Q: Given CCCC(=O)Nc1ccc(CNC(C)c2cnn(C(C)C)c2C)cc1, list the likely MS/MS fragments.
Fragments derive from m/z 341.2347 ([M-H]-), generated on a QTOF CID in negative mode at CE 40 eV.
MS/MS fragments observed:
107.061 ... 0.092 = C6H7N2-
121.080 ... 0.027
132.044 ... 0.128 = C8H6NO-
175.100 ... 1.000
189.103 ... 0.079 = C11H13N2O-
191.121 ... 0.078
229.146 ... 0.050 = C13H17N4-
341.235 ... 0.084 = C20H29N4O-
